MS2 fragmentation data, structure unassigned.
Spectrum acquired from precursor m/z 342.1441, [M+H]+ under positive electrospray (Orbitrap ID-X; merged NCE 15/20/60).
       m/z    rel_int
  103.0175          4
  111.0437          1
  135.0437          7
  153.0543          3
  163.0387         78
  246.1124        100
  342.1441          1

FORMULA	C18H19N3O4
SMILES	COC(=O)c1ccc(C(=O)N2CCCC(Oc3ncccn3)C2)cc1
